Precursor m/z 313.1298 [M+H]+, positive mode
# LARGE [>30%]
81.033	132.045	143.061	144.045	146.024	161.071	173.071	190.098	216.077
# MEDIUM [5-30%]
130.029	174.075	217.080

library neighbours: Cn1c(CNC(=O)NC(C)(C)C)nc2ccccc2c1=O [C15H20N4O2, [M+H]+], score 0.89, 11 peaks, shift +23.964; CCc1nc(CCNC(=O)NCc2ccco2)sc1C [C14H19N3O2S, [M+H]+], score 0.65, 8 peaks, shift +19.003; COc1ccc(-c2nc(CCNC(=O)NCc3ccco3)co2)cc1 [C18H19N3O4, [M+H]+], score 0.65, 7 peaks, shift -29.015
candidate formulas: C16H16N4O3 (+0.9 ppm), C10H22Cl2N6O (-2.2 ppm), C13H23ClF2N2S (-4.3 ppm), C9H21N4O6P (+8.5 ppm); 41 CHNOPSFCl formulas within 10 ppm
formula: C16H16N4O3
fragments: 216.077 C11H10N3O2+, 173.071 C10H9N2O+, 161.071 C9H9N2O+
name: 3-[(furan-2-yl)methyl]-1-[(3-methyl-4-oxo-3,4-dihydroquinazolin-2-yl)methyl]urea
smiles: Cn1c(CNC(=O)NCc2ccco2)nc2ccccc2c1=O
instrument: Bruker timsTOF Pro 2
collision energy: 40 eV
ccs: 171.7
